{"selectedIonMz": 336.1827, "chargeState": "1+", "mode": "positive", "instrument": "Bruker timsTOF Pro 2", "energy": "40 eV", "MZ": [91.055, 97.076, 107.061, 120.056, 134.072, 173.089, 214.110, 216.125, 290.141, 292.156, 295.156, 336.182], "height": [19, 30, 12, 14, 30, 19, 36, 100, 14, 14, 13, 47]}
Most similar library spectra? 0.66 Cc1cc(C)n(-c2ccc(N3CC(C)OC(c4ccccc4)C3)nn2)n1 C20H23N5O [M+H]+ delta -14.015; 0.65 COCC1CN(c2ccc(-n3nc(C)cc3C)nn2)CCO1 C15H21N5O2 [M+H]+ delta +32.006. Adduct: [M+H]+. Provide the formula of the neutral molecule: C19H21N5O. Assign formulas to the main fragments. 292.156 C17H18N5+, 290.141 C17H16N5+, 216.125 C11H14N5+, 214.110 C11H12N5+, 134.072 C7H8N3+, 120.056 C6H6N3+, 97.076 C5H9N2+, 91.055 C7H7+. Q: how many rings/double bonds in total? 12. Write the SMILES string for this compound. Cc1cc(C)n(-c2ccc(N3CCOC(c4ccccc4)C3)nn2)n1.
